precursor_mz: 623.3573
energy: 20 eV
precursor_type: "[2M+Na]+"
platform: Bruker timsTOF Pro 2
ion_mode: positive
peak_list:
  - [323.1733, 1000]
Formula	C18H24N2O2
Fragments	323.1733 C18H24N2NaO2+
